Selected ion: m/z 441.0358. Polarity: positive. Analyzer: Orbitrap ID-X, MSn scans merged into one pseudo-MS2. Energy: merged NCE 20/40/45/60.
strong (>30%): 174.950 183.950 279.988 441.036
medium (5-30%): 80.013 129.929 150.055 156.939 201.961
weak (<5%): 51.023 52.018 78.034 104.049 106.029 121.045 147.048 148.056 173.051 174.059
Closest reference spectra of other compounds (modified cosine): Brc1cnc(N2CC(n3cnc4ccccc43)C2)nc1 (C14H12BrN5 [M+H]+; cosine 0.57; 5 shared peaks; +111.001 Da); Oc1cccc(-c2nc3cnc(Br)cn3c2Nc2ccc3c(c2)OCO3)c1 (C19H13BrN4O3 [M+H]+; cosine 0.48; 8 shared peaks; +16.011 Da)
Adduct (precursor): [M+H]+
What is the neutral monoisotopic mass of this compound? 440.0284
Formula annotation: C20H14BrFN4O2
Rings/DBs: 15
Deduced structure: Fc1ccc(-c2nc3cnc(Br)cn3c2Nc2ccc3c(c2)OCCO3)cc1
